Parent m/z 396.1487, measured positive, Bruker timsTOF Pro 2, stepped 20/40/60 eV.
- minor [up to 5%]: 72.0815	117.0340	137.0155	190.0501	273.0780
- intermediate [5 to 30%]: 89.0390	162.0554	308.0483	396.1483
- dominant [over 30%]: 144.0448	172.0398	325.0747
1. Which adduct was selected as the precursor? [M+H]+
2. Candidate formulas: C22H22ClN3O2 (+3.5 ppm), C14H26ClN5O4S (+5.1 ppm), C24H23ClFNO (-9.6 ppm); 129 CHNOPSFCl formulas within 10 ppm
3. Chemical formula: C22H22ClN3O2
4. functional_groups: amide; tertiary amine; benzene ring; pyridine; pyrrolidine; aryl chloride
5. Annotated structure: O=C(NCC(c1ccccc1Cl)N1CCCC1)c1cc2ccccc2c(=O)[nH]1
